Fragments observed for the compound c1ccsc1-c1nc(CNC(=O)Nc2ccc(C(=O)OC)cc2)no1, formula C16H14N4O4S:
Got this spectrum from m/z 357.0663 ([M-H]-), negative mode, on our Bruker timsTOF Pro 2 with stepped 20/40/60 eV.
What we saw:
# tall [> 30 %]
82.997; 91.043; 135.033; 150.056; 150.998; 314.062; 357.067
# medium [5–30 %]
149.062; 206.003
Collision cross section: 189.1
